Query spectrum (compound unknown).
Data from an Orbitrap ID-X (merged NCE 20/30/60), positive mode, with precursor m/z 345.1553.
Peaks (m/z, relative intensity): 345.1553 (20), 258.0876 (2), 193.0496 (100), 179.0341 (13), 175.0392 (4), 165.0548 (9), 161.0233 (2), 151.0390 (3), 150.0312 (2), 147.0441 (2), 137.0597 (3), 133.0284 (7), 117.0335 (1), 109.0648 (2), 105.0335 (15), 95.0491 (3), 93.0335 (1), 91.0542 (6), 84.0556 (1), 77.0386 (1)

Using [M+H]+, the arithmetic 345.1553 - 1.0073 gives 344.1480 Da for M.
31 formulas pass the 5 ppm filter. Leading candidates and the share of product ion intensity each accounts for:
C17H20N4O4 -1.3 ppm, 100%
C10H20N10O2S -3.2 ppm, 100%
C14H21FN4O5 -4.6 ppm, 95%
Coverage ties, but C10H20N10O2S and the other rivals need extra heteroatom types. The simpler C17H20N4O4 is right (-1.3 ppm; RDBE 10).
Formulas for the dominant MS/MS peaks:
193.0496 C10H9O4+, loss of C7H12N4
179.0341 C9H7O4+, loss of C8H14N4
175.0392 C10H7O3+, loss of C7H14N4O
165.0548 C9H9O3+, loss of C8H12N4O
133.0284 C8H5O2+, loss of C9H16N4O2
105.0335 C7H5O+, loss of C10H16N4O3; benzoyl
91.0542 C7H7+, loss of C10H14N4O4
Matched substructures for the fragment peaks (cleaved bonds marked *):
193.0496 *C(=O)c1cc(C(=O)O)c(OC)cc1C
175.0392 *C(=O)c1cc(C(*)=O)c(OC)cc1C
165.0548 *c1cc(C(=O)O)c(OC)cc1C
133.0284 *c1cc(C(=O)O)c(*)cc1C
Structure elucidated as COc1cc(C)c(C(=O)N2CCCC2c2nncn2C)cc1C(=O)O; its formula is C17H20N4O4.
